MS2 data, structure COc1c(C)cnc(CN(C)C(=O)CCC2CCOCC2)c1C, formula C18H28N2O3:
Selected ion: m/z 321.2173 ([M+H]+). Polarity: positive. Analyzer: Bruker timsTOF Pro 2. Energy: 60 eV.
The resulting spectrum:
Major (>30%)	77.039	93.070	120.081	150.092
Moderate (5-30%)	79.054	91.055	95.086
Minor (<5%)	94.042
